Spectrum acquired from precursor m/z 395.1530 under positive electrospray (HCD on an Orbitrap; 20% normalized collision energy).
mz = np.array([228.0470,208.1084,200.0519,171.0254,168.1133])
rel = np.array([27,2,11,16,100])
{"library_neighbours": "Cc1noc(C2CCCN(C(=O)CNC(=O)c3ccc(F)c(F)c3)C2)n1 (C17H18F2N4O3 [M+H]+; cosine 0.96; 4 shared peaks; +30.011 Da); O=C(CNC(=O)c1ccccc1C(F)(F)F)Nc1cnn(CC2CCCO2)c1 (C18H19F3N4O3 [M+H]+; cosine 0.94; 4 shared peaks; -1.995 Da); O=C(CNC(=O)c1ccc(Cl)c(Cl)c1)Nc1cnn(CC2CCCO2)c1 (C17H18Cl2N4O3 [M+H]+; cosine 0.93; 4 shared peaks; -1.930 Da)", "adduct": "[M+H]+", "neutral_mass": "394.1453", "candidate_formulas": "C16H23ClN8S (+0.6 ppm), C18H20F2N4O4 (+1.2 ppm), C11H28FN4O6PS (+1.5 ppm), C21H22N4O2S (-1.6 ppm), C14H27F4N2O2PS (-2.5 ppm); 69 CHNOPSFCl formulas within 5 ppm", "formula": "C18H20F2N4O4", "smiles": "Cc1noc(C2CCN(C(=O)CNC(=O)c3ccccc3OC(F)F)CC2)n1"}
